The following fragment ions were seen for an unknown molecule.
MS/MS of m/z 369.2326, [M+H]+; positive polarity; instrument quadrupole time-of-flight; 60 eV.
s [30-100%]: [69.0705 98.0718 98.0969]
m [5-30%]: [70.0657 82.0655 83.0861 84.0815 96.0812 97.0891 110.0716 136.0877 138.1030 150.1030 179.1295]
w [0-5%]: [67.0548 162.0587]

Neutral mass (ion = [M+H]+): 369.2326 - 1.0073 = 368.2253 Da.
Elemental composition C18H32N4O2S (+2.0 ppm, RDBE 5), picked from 36 formulas within 10 ppm.
Main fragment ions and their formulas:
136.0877 C7H10N3+, loss of C11H23NO2S
98.0969 C6H12N+, loss of C12H21N3O2S
98.0718 C4H8N3+, loss of C14H25NO2S
97.0891 C6H11N+, loss of C12H22N3O2S
96.0812 C6H10N+, loss of C12H23N3O2S
82.0655 C5H8N+, loss of C13H25N3O2S
69.0705 C5H9+, loss of C13H24N4O2S
The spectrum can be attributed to 1-(2-cyclohexylethanesulfonyl)-3-[(3,5-dimethyl-1H-1,2,4-triazol-1-yl)methyl]piperidine, C18H32N4O2S, Cc1nc(C)n(CC2CCCN(S(=O)(=O)CCC3CCCCC3)C2)n1.
